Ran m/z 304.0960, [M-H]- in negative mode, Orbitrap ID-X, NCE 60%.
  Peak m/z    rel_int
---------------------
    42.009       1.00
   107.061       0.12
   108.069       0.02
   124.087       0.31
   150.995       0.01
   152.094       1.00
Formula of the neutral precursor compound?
C14H16ClN5O
Fragment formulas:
152.094 C6H10N5-, 124.087 C6H10N3-
2D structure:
O=C(Cc1cccc(Cl)c1)N1CCCC(c2nn[nH]n2)C1
